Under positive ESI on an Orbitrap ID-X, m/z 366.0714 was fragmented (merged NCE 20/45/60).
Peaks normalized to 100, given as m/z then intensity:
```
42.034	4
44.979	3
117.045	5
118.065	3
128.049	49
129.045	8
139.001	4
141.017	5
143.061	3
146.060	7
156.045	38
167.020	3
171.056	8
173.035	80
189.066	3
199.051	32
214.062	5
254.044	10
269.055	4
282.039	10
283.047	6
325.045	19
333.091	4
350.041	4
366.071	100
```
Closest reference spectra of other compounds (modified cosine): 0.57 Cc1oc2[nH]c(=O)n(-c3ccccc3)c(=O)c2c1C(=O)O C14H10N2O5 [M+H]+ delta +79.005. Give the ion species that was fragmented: [M+H]+. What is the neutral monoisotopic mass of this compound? 365.0634. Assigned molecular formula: C19H12FN3O2S. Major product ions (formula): 325.045 C17H10FN2O2S+; 269.055 C15H10FN2S+; 214.062 C11H8N3O2+; 199.051 C11H7N2O2+; 173.035 C9H5N2O2+; 171.056 C10H7N2O+; 129.045 C8H5N2+; 117.045 C7H5N2+. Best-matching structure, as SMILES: CC1=NN=C(c2cc3c(F)cccc3s2)c2cc3oc(=O)[nH]c3cc2C1. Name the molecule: Afizagabar.
